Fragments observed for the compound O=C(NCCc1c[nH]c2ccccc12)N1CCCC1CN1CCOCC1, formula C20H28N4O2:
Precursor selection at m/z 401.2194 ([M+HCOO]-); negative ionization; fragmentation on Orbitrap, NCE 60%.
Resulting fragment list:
44.9977	100
41.9981	73	CNO-
159.0923	10	C10H11N2-
185.0716	7	C11H9N2O-
130.0656	6	C9H8N-
142.0659	3	C10H8N-
116.0505	2	C8H6N-
